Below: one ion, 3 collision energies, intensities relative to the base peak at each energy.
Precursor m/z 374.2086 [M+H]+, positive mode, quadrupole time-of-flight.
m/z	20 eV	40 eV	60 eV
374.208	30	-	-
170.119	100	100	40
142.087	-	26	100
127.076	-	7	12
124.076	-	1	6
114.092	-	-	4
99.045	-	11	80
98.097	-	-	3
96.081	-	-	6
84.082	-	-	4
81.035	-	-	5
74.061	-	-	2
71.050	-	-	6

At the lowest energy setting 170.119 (C9H16NO2+) is the base peak; at the highest, 142.087 (C7H12NO2+) is.
Question: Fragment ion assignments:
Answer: 170.119 C9H16NO2+, 142.087 C7H12NO2+, 127.076 C7H11O2+, 99.045 C5H7O2+
Question: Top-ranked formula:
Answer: C20H27N3O4
Question: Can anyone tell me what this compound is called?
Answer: ethyl 1-[2-(2,2-dimethyl-3-oxo-1,2,3,4-tetrahydroquinoxalin-1-yl)-2-oxoethyl]piperidine-3-carboxylate
Question: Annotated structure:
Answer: CCOC(=O)C1CCCN(CC(=O)N2c3ccccc3NC(=O)C2(C)C)C1
